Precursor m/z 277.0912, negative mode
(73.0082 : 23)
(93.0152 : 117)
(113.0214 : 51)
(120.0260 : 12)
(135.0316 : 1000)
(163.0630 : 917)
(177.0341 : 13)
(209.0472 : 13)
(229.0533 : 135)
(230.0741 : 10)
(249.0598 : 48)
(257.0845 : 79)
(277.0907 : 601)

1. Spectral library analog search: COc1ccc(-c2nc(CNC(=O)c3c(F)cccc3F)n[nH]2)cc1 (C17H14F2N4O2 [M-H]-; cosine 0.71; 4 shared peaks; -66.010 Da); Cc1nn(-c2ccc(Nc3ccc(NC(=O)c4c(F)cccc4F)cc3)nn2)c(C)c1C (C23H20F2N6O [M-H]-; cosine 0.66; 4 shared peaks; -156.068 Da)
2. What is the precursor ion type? [M-H]-
3. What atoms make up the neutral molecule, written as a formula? C13H12F2N4O
4. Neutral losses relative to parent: FH (hydrogen fluoride) to 257.0845
5. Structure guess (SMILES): O=C(Nc1n[nH]c(C2CCC2)n1)c1cc(F)ccc1F
6. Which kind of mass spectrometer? Bruker timsTOF Pro 2
7. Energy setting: stepped 20/40/60 eV
8. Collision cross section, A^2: 164.6
